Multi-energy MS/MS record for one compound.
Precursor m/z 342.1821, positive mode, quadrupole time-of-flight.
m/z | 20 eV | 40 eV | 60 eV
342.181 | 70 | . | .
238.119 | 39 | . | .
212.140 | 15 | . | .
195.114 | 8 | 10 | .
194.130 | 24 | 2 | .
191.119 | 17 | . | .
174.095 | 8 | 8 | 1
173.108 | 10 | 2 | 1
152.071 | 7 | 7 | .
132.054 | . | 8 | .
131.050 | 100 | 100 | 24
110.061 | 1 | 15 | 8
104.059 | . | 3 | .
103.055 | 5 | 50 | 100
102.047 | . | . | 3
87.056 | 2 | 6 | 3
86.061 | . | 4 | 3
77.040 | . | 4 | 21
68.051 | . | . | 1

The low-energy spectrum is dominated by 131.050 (C9H7O+), the high-energy spectrum by 103.055 (C8H7+).
Adduct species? [M+H]+. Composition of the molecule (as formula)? C19H23N3O3. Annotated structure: Cc1noc(C)c1CCC(=O)N1CCNC(=O)CC1c1ccccc1.
